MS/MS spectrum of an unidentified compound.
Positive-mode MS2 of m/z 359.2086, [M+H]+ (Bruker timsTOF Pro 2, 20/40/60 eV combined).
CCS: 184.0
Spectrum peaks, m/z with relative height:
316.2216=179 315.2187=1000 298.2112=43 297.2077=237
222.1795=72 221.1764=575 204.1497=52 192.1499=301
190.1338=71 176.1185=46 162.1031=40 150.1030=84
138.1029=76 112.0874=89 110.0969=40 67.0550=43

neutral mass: 358.2005
precursor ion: C19H27N4O3+
fragments: 315.2187 C18H27N4O+; 221.1764 C12H21N4+; 192.1499 C11H18N3+
neutral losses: CO2 (carbon dioxide) to 315.2187
formula: C19H26N4O3
rdbe: 9
groups: carboxylic acid; amide; pyrrolidine
smiles: CC(C)c1n[nH]c(C2CN(C(=O)C3(C(=O)O)CC=CC3)CC2C2CC2)n1
